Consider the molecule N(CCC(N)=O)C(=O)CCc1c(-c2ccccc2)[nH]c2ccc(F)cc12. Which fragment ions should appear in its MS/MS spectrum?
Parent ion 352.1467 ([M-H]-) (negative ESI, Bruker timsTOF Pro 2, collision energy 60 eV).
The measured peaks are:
**LARGE** 124.077 / 87.057 / 129.066 / 210.075
**MEDIUM** 122.062 / 210.069
Collision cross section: 186.4
